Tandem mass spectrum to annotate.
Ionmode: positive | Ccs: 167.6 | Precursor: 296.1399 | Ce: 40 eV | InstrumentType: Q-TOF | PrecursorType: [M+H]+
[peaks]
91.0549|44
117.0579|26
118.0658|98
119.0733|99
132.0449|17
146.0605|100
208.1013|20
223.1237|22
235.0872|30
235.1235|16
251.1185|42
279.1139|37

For [M+H]+ the neutral molecule weighs 296.1399 - 1.0073 = 295.1326.
Exam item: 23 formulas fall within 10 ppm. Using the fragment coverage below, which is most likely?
C17H17N3O2 +1.9 ppm, 100%
C14H18FN3O3 -2.0 ppm, 100%
C10H14FN9O +7.1 ppm, 97%
Coverage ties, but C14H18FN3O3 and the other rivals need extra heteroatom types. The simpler C17H17N3O2 is right (+1.9 ppm; RDBE 11).
Key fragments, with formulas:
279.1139 C17H15N2O2+, loss of ammonia (H3N)
251.1185 C16H15N2O+, loss of formamide (or NH3 + CO) (CH3NO)
235.0872 C15H11N2O+, loss of C2H7NO
146.0605 C9H8NO+, loss of C8H10N2O
119.0733 C8H9N+, loss of C9H9N2O2
118.0658 C8H8N+, loss of C9H10N2O2
91.0549 C7H7+, loss of C10H11N3O2
Substructures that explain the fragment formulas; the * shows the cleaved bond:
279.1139 *C(=O)c1ccc(C)c(NC(=O)c2ccnc(C3CC3)c2)c1
251.1185 *c1ccc(C)c(NC(=O)c2ccnc(C3CC3)c2)c1
235.0872 *c1ccc(*)c(NC(=O)c2ccnc(C3CC3)c2)c1
146.0605 *C(=O)c1ccnc(C2CC2)c1
Output: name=N-(5-carbamoyl-2-methylphenyl)-2-cyclopropylpyridine-4-carboxamide; formula=C17H17N3O2; smiles=Cc1ccc(C(N)=O)cc1NC(=O)c1ccnc(C2CC2)c1
